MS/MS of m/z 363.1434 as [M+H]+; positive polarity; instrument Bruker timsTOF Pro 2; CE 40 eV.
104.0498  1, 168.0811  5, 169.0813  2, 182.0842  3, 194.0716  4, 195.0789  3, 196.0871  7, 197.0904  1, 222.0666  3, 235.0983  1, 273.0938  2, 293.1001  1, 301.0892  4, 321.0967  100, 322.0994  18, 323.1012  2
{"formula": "C18H17F3N4O", "fragments": "321.0967 C15H12F3N4O+, 301.0892 C15H11F2N4O+, 196.0871 C12H10N3+, 194.0716 C12H8N3+", "neutral_losses": "C3H6 (propene) to 321.0967", "smiles": "CC(C)n1ncc2c(C(=O)NCC(F)(F)F)cc(-c3ccccc3)nc21"}
